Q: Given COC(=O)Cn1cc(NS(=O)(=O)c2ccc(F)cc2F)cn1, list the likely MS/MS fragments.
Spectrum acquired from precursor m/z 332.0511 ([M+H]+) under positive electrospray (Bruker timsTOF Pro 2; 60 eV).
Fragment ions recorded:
M/Z	rel. int.	ion
69.045	31	C3H5N2+
72.046	46
73.029	6	C3H5O2+
89.022	19
94.042	20
96.056	100	C4H6N3+
101.020	13
113.021	56	C6H3F2+
127.036	9
129.014	30
132.992	42
141.026	11
160.981	9
160.987	72
176.982	8	C6H3F2O2S+
176.986	6
Collision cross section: 170.9
